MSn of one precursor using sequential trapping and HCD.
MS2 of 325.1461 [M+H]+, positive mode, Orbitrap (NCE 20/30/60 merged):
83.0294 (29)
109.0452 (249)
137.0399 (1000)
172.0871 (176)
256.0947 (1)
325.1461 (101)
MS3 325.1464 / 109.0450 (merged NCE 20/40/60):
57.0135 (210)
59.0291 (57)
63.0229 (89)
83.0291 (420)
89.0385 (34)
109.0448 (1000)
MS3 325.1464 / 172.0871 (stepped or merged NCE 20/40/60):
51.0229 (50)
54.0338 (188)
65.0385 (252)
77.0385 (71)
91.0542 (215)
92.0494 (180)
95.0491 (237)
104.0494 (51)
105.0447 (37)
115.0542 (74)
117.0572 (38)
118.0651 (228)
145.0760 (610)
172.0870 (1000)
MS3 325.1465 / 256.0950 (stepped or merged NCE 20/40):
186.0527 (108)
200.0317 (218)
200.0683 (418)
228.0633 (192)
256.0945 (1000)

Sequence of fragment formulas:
C18H18FN4O+, minus C11H12N4O gives C7H6F+
C18H18FN4O+, minus C8H8FNO gives C10H10N3+
1. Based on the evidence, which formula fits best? C18H17FN4O
2. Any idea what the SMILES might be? Cc1cccc(C(=O)NCCc2cnn(-c3ccccc3)n2)c1F
